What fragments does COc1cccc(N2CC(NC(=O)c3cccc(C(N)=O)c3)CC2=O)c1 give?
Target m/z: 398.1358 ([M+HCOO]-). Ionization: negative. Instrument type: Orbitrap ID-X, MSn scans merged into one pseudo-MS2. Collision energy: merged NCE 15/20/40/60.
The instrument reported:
[41.9983,36.5] (CNO-)
[44.9978,6.3]
[120.0456,2.0] (C7H6NO-)
[163.0510,21.4] (C8H7N2O2-)
[173.0483,2.1] (C10H7NO2-)
[188.0715,2.3] (C11H10NO2-)
[352.1296,100.0] (C19H18N3O4-)
